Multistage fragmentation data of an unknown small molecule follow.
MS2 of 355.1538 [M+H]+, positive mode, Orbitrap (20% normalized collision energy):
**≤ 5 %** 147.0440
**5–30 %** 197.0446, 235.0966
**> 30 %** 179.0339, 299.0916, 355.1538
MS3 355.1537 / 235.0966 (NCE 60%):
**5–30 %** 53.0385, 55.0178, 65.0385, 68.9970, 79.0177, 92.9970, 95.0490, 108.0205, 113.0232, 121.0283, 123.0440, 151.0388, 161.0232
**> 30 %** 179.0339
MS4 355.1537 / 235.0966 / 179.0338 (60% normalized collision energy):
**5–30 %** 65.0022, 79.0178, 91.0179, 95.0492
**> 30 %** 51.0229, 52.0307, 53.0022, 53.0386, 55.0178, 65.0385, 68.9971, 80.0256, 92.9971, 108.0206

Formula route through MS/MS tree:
C21H23O5+, minus C8H8O gives C13H15O4+, minus C4H8 gives C9H7O4+
1. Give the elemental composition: C21H22O5
2. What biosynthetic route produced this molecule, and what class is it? Shikimates and Phenylpropanoids; Flavonoids
3. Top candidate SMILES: COc1cc(O)c(CC=C(C)C)c2c1C(=O)CC(c1ccc(O)cc1)O2
4. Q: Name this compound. Isoxanthohumol(Sophora)
5. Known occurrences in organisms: Humulus lupulus, Sophora flavescens, Megaselia flavescens
